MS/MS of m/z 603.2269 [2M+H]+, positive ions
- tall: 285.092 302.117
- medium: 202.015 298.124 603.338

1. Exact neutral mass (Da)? 301.1096
2. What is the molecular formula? C12H19N3O4S
3. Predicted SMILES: CNS(=O)(=O)c1cc(C(=O)N2CCCC(N)C2)c(C)o1
4. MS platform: Bruker timsTOF Pro 2
5. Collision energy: 40 eV
6. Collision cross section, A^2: 232.8
